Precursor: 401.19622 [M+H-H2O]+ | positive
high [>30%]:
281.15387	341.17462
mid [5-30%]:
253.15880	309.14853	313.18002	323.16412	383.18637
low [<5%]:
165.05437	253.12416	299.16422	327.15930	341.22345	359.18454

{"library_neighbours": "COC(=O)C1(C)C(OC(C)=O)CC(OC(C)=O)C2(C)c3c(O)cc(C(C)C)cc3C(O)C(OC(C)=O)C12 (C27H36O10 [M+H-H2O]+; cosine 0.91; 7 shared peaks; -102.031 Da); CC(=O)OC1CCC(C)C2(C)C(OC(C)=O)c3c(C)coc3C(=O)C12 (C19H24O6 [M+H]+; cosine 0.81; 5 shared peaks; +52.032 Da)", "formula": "C23H30O7", "class": "Prenol lipids / Diterpenoids", "smiles": "C1(O)c2cc(C(C)C)cc(O)c2C2(C)C(=O)CCC(C)(C(=O)OC)C2C1OC(C)=O", "instrument": "Orbitrap ID-X", "collision_energy": "15% (normalized)"}
